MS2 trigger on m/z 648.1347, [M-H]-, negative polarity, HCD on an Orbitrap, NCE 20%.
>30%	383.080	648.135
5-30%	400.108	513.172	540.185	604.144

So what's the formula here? C31H25F2N5O7S
What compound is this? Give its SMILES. COc1ncc(-c2ccc3c(Nc4cc(Oc5cc(F)cc(F)c5)cc(C(=O)O)c4)c(S(=O)(=O)NC4CC4)cnc3c2)c(OC)n1
